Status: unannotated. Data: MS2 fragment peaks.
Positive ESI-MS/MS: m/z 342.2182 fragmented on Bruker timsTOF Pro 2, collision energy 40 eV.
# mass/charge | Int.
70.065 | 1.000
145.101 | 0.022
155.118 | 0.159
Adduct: [M+H]+
Diagnostic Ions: 70.065 = pyrrolinium (proline/pyrrolidine immonium)
Formula: C20H27N3O2
Smiles: O=C(NC1CC1)C1CCCN1C(=O)NCCC1Cc2ccccc2C1
Name: N2-cyclopropyl-N1-[2-(2,3-dihydro-1H-inden-2-yl)ethyl]pyrrolidine-1,2-dicarboxamide
